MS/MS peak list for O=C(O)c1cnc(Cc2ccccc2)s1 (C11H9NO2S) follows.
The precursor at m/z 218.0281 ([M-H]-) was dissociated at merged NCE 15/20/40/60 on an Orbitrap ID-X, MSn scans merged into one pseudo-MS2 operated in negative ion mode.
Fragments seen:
56.9801:999 116.0504:111 174.0380:548[C10H8NS-] 218.0277:30[C11H8NO2S-]
